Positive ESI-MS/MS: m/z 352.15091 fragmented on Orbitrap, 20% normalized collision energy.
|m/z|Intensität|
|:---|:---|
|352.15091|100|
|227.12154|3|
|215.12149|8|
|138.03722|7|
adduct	[M+H]+
candidate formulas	C14H21ClF3N5 (-0.4 ppm), C16H27ClFNO2S (+0.4 ppm), C17H25N3OS2 (-0.8 ppm), C14H23F2N3O3S (+2.3 ppm), C15H26ClNO6 (-3.5 ppm); 33 CHNOPSFCl formulas within 5 ppm
formula	C17H25N3OS2
precursor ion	C17H26N3OS2+
rdbe	7
smiles	O=C(C1CCCN(Cc2nc3c(s2)CCC3)C1)N1CCSCC1
name	4-[1-({4H,5H,6H-cyclopenta[d][1,3]thiazol-2-yl}methyl)piperidine-3-carbonyl]thiomorpholine
